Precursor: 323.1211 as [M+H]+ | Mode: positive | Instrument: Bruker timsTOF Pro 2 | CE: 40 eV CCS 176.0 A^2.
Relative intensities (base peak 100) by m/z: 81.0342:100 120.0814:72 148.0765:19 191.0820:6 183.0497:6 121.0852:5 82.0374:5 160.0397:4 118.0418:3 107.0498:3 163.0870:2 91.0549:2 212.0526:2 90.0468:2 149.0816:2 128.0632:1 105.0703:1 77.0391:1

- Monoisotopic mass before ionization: 322.1129
- Calculated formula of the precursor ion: C16H17F2N2O3+
- Peak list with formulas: 191.0820 C10H11N2O2+; 183.0497 C9H7F2NO+; 118.0418 C8H6O+
- What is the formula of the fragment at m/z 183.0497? C9H7F2NO+
- Product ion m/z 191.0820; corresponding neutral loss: C6H6F2O
- Formula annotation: C16H16F2N2O3
- What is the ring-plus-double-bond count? 9
- Moieties: amide; benzene ring; furan
- Canonical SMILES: CNC(=O)c1ccc(CN(Cc2ccco2)C(=O)C(F)F)cc1
